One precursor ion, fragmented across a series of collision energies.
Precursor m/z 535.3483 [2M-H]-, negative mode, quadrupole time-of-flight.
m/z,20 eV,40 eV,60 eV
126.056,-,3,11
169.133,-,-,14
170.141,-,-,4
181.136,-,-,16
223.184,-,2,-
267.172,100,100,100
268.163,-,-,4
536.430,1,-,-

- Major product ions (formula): 267.172 C14H23N2O3-, 169.133 C9H17N2O-, 126.056 C6H8NO2-
- Formula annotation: C14H24N2O3
- Compound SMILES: O=C(CN1CCC(C(=O)O)C1)NC1CCCCCC1
